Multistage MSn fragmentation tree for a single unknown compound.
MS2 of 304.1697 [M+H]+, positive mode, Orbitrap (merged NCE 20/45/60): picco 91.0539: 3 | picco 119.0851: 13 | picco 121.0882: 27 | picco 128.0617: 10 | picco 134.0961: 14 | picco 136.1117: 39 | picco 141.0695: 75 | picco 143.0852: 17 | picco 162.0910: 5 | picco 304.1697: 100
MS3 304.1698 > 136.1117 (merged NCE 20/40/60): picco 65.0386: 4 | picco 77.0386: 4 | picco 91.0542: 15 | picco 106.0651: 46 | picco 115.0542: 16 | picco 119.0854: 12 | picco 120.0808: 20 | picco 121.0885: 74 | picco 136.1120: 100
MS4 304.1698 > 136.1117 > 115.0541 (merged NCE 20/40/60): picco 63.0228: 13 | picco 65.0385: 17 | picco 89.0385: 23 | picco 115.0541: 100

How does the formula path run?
C21H22NO+ -(C12H8O)-> C9H14N+ -(H7N)-> C9H7+
Q: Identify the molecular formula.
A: C21H21NO
Q: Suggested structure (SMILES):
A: Cc1cc(C)c(NC(=O)Cc2cccc3ccccc23)c(C)c1
